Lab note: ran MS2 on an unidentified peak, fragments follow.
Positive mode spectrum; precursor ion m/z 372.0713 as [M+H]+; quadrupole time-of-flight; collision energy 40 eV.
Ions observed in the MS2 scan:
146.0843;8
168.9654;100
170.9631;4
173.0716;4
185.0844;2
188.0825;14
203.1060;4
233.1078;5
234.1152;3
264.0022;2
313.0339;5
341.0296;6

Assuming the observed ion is [M+H]+, M is 372.0713 - 1.0073 = 371.0640 Da.
Elemental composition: C18H18BrN3O, +1.9 ppm, RDBE 11.
Annotated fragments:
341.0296 C17H14BrN2O+, loss of methylamine (CH5N)
203.1060 C11H13N3O+, loss of C7H6Br
188.0825 C10H10N3O+, loss of C8H9Br
173.0716 C10H9N2O+, loss of C8H10BrN
168.9654 C7H6Br+, loss of C11H13N3O
146.0843 C9H10N2+, loss of C9H9BrNO
Fragment-to-structure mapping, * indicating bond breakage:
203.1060 *N(C)Cc1cc(=O)n2cc(C)ccc2n1
173.0716 *Cc1cc(=O)n2cc(C)ccc2n1
168.9654 *Cc1ccc(Br)cc1
The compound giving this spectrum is 2-({[(4-bromophenyl)methyl](methyl)amino}methyl)-7-methyl-4H-pyrido[1,2-a]pyrimidin-4-one, C18H18BrN3O, SMILES Cc1ccc2nc(CN(C)Cc3ccc(Br)cc3)cc(=O)n2c1.
Other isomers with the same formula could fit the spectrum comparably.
